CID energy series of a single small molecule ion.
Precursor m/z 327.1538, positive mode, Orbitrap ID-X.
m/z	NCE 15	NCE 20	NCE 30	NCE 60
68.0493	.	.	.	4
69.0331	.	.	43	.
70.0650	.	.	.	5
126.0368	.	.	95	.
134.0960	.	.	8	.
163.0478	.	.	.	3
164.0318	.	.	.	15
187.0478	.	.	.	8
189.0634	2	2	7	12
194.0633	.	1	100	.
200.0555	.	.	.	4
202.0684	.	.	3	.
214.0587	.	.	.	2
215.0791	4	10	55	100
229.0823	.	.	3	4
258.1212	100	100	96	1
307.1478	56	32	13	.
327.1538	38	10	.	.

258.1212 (C12H15F3N3+) dominates at low energy and 215.0791 (C10H10F3N2+) at high energy.
1. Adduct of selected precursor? [M+H]+
2. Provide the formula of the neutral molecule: C14H17F3N6
3. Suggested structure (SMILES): FC(F)(F)c1ccc(N2CCN(CCn3ccnn3)CC2)nc1
